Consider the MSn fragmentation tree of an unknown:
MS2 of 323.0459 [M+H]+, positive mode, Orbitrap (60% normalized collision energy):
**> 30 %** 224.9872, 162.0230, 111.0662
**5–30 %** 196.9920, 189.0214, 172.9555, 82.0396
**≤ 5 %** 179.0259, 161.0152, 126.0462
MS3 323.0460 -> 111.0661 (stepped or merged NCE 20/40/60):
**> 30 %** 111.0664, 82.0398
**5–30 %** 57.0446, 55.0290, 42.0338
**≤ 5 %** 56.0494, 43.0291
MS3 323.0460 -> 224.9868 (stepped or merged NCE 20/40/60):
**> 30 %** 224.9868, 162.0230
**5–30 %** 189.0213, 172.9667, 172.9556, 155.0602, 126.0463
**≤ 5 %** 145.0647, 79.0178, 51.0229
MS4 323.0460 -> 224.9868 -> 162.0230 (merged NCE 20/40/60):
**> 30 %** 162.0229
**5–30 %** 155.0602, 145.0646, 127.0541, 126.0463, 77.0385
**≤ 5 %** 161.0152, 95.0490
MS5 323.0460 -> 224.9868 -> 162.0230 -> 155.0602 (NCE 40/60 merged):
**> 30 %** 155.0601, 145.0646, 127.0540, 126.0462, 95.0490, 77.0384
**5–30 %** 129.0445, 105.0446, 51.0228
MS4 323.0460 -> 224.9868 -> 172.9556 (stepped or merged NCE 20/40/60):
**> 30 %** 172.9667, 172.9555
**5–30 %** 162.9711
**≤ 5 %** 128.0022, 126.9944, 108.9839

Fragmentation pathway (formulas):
C14H13Cl2N4O+ -(C10H6Cl2O)-> C4H7N4+
C14H13Cl2N4O+ -(C3H6N4)-> C11H7Cl2O+ -(CClO)-> C10H7Cl+
C14H13Cl2N4O+ -(C3H6N4)-> C11H7Cl2O+ -(C4H4)-> C7H3Cl2O+
{"formula": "C14H12Cl2N4O", "smiles": "Cc1nc(NCc2ccc(-c3cc(Cl)cc(Cl)c3)o2)n[nH]1"}
